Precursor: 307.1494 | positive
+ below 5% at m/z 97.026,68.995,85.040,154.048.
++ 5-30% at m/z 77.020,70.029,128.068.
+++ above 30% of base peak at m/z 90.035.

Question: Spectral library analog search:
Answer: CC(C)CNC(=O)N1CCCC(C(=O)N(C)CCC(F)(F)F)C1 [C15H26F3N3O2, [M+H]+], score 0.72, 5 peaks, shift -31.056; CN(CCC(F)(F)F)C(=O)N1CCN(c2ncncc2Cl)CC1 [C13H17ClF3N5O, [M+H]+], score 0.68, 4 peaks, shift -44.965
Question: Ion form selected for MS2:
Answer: [M+H]+
Question: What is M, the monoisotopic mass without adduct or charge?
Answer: 306.1416
Question: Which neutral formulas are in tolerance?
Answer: C11H17F3N6O (+1.7 ppm), C11H20F2N6S (-5.5 ppm), C8H21F3N6OS (-9.3 ppm); 31 CHNOPSFCl formulas within 10 ppm
Question: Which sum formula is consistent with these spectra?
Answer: C11H17F3N6O
Question: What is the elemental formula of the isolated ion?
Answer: C11H18F3N6O+
Question: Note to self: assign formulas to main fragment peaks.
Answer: 128.068 C4H9F3N+; 77.020 C3H3F2+; 70.029 C3H4NO+
Question: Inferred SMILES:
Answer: CC(NC(=O)N(C)CCC(F)(F)F)c1nnnn1C1CC1
Question: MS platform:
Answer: Bruker timsTOF Pro 2
Question: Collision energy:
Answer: 60 eV
Question: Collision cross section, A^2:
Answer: 163.7
